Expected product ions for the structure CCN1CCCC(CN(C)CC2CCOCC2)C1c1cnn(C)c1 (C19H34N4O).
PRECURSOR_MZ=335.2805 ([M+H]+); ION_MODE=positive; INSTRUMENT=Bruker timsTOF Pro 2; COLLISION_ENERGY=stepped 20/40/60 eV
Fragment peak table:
MZ:67.0544 | relInt:0.040 | annotation:C5H7+; MZ:69.0700 | relInt:0.036 | annotation:C5H9+; MZ:81.0701 | relInt:0.033 | annotation:C6H9+; MZ:97.0651 | relInt:0.419 | annotation:C6H9O+; MZ:99.0809 | relInt:0.167 | annotation:C6H11O+; MZ:142.1231 | relInt:1.000 | annotation:C8H16NO+; MZ:206.1653 | relInt:0.032 | annotation:C12H20N3+; MZ:335.2799 | relInt:0.065 | annotation:C19H35N4O+
